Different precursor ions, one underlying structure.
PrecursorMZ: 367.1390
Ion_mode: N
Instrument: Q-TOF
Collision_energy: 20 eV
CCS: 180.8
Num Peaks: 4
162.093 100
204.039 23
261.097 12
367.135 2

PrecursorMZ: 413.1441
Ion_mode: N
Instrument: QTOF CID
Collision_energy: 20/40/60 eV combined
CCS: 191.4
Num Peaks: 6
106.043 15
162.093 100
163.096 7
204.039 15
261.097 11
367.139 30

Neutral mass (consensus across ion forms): 368.1463 from 367.1390 as [M-H]-, 368.1459 from 413.1441 as [M+HCOO]-
Which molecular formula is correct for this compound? C17H19F3N4O2
Main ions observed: from the [M+HCOO]- precursor, 367.139 C17H18F3N4O2-, 261.097 C10H12F3N4O-, 204.039 C7H5F3N3O-, 162.093 C10H12NO-
Which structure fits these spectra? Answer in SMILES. CC1CN(C(=O)NCc2cn(C)nc2C(F)(F)F)Cc2ccccc2O1
